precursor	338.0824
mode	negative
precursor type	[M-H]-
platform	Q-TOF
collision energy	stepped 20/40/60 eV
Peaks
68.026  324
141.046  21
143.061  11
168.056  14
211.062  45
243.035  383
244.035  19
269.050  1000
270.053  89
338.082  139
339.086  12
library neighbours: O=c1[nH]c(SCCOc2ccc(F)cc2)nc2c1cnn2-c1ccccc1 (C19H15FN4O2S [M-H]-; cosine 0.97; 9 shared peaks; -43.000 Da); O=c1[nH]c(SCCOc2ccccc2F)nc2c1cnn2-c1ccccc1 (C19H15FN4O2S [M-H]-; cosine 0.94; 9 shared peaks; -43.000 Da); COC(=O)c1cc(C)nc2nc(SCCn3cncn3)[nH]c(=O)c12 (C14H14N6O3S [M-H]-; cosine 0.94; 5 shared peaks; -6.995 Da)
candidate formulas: C9H20F2NO8P (+0.6 ppm), C15H13N7OS (-1.6 ppm), C11H15F2N3O7 (+5.5 ppm); 85 CHNOPSFCl formulas within 10 ppm
formula: C15H13N7OS
fragments: 269.050 C13H9N4OS-; 243.035 C11H7N4OS-; 211.062 C11H7N4O-; 68.026 C2H2N3-
smiles: c1ncn(CCSc2nc3c(cnn3-c3ccccc3)c(=O)[nH]2)n1
